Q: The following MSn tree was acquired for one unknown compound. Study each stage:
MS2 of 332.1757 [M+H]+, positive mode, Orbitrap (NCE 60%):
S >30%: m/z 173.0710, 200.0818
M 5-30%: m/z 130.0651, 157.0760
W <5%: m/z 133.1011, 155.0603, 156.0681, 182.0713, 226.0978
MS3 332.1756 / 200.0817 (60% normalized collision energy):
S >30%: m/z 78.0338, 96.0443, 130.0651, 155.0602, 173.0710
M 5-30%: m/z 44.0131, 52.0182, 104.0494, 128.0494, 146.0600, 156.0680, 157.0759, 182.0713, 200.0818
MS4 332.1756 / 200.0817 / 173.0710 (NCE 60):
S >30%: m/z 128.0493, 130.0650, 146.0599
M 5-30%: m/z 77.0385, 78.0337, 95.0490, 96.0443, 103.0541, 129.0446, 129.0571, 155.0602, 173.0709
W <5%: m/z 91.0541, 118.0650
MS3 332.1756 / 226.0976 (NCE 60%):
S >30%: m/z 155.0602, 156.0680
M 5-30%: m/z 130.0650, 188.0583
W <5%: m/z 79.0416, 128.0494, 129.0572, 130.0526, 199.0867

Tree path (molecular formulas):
C21H22N3O+, minus C10H12 gives C11H10N3O+, minus CHN gives C10H9N2O+
C21H22N3O+, minus C8H10 gives C13H12N3O+
formula: C21H21N3O
smiles: Cc1ccc(C(C)NC(=O)c2ccc(-c3cccnc3)nc2)c(C)c1
